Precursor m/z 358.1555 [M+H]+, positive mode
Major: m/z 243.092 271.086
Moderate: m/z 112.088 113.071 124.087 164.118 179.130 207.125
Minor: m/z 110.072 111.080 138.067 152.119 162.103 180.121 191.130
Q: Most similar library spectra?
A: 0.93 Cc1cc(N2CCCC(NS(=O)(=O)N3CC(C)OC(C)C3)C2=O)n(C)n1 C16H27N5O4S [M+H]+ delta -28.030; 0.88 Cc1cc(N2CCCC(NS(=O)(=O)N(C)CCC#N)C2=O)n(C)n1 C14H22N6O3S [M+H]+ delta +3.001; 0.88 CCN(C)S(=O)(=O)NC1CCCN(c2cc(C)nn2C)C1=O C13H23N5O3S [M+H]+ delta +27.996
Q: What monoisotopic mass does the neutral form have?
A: 357.1471
Q: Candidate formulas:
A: C12H17F2N9O2 (+2.5 ppm), C11H22ClF2N7O2 (-2.6 ppm), C14H23N5O4S (+3.2 ppm), C14H26F2NO5P (-9.6 ppm); 69 CHNOPSFCl formulas within 10 ppm
Q: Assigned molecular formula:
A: C14H23N5O4S
Q: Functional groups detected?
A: lactam; sulfonamide; morpholine; pyrazole
Q: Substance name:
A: N-[1-(1,3-dimethyl-1H-pyrazol-5-yl)-2-oxopiperidin-3-yl]morpholine-4-sulfonamide
Q: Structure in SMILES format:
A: Cc1cc(N2CCCC(NS(=O)(=O)N3CCOCC3)C2=O)n(C)n1
Q: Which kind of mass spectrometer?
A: Bruker timsTOF Pro 2
Q: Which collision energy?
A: 40 eV
Q: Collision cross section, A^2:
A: 181.9
